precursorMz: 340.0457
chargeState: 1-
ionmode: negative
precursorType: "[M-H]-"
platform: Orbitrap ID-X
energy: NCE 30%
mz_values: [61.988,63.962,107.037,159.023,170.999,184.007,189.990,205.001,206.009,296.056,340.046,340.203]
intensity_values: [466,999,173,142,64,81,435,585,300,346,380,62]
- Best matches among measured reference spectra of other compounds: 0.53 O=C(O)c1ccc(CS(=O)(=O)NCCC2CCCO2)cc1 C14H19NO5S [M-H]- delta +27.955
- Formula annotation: C15H13F2NO4S
- Deduce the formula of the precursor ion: C15H12F2NO4S-
- Detected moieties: carboxylic acid, sulfonamide, benzene ring
- Output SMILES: O=C(O)c1cccc(CNS(=O)(=O)c2ccc(C(F)F)cc2)c1
